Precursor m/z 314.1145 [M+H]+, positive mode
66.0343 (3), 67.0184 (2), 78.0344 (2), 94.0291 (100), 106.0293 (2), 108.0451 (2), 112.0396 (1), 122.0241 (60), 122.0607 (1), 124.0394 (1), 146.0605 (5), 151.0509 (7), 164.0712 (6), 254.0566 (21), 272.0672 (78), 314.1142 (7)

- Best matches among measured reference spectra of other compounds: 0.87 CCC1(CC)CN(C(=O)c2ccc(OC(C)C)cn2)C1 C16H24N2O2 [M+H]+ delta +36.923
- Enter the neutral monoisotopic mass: 313.1063
- Give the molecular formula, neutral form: C16H15N3O4
- Peak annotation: 272.0672 C13H10N3O4+, 254.0566 C13H8N3O3+, 164.0712 C9H10NO2+, 151.0509 C7H7N2O2+, 146.0605 C9H8NO+, 122.0241 C6H4NO2+, 94.0291 C5H4NO+, 66.0343 C4H4N+
- Proposed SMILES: CC(C)Oc1cccnc1C(=O)Nc1ccc2oc(=O)[nH]c2c1
- Identify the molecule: N-(2-oxo-2,3-dihydro-1,3-benzoxazol-5-yl)-3-(propan-2-yloxy)pyridine-2-carboxamide
- Which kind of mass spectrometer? Bruker timsTOF Pro 2
- Collision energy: 20/40/60 eV combined
- CCS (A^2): 176.9
